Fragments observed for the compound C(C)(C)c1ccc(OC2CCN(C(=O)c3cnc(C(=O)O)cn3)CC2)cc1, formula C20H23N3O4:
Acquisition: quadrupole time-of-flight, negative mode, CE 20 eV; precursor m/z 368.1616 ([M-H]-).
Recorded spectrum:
133.066 6 C9H9O-
134.073 4 C7H8N3-
135.081 18 C9H11O-
188.083 2 C10H10N3O-
296.177 2 C18H22N3O-
324.173 100 C19H22N3O2-
368.163 39 C20H22N3O4-
